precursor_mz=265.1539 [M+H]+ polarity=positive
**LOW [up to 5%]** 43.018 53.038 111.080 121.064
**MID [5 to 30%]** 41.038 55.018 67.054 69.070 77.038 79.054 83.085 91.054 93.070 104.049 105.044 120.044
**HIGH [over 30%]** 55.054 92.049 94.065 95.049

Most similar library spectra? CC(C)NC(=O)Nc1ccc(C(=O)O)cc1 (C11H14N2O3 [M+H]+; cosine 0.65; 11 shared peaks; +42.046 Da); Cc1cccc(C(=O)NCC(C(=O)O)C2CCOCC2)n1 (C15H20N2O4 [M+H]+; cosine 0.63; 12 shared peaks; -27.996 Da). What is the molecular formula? C14H20N2O3. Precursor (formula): C14H21N2O3+. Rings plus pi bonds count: 6. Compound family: Benzene and substituted derivatives. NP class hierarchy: Amino acids and Peptides; Small peptides; Dipeptides. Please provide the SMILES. O=C(CCCCCCC(=O)Nc1ccccc1)NO. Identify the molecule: Vorinostat. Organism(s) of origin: Humicola fuscoatra. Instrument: Orbitrap ID-X. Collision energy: 60% (normalized).
